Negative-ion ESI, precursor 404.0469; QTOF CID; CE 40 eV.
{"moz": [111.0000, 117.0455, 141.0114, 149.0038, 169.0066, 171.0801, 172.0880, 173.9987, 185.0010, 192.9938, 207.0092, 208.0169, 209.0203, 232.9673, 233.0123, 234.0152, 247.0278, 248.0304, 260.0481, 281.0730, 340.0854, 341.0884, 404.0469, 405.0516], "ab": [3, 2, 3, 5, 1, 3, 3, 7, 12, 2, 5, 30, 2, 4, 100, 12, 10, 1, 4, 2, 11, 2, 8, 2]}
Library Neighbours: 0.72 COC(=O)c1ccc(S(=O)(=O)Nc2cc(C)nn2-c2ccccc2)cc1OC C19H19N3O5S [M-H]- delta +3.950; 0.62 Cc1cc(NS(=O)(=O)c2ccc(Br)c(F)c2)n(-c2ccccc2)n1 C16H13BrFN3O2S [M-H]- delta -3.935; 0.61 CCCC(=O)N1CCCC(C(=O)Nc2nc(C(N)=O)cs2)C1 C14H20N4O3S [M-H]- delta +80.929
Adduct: [M-H]-
Neutral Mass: 405.0550
Candidate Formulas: C18H16ClN3O4S (-2.0 ppm), C14H23ClF2NO2PS2 (-5.6 ppm), C18H17Cl2N5S (-9.9 ppm); 225 CHNOPSFCl formulas within 10 ppm
Formula: C18H16ClN3O4S
Precursor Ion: C18H15ClN3O4S-
Groups: ester, methoxy, sulfonamide, benzene ring, pyrazole, aryl chloride
Smiles: COC(=O)c1ccc(S(=O)(=O)Nc2cc(C)nn2-c2ccccc2)cc1Cl
